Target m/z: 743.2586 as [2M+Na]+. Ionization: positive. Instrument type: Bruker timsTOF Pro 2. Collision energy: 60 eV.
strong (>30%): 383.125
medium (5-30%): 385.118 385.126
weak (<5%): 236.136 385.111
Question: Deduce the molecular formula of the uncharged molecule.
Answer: C18H21ClN4O2
Question: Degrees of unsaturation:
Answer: 10
